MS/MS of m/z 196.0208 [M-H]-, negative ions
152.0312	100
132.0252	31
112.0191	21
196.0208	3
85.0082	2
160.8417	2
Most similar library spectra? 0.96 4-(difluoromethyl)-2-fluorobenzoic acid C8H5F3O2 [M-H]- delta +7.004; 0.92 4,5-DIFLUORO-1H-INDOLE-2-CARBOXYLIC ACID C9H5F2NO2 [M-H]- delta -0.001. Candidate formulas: C4H6ClF2N5 (+0.5 ppm), C6H12ClNO2S (+1.8 ppm), C12H4FNO (+2.0 ppm), C5H12NO3PS (+2.7 ppm), C9H5F2NO2 (-3.8 ppm). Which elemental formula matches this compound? C9H5F2NO2. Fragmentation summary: 152.0312 C8H4F2N-; 132.0252 C8H3FN-; 112.0191 C8H2N-. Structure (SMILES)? O=C(O)c1cc2c(F)cc(F)cc2[nH]1. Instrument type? Orbitrap ID-X, MSn scans merged into one pseudo-MS2. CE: merged NCE 20/30/40/60.
